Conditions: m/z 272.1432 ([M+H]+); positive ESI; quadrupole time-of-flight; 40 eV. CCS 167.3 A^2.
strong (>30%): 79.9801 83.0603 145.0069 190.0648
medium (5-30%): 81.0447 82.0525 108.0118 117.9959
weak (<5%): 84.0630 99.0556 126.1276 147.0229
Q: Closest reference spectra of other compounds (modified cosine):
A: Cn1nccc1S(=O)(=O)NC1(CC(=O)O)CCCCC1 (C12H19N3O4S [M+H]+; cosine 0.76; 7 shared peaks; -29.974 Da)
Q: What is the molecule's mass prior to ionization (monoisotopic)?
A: 271.1354
Q: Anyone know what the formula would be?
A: C12H21N3O2S
Q: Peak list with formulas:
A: 190.0648 C6H12N3O2S+, 145.0069 C4H5N2O2S+, 126.1276 C8H16N+, 117.9959 C3H4NO2S+, 108.0118 C2H6NO2S+, 83.0603 C4H7N2+, 82.0525 C4H6N2+, 81.0447 C4H5N2+
Q: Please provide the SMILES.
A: CCN(C1CCCCC1)S(=O)(=O)c1cnn(C)c1
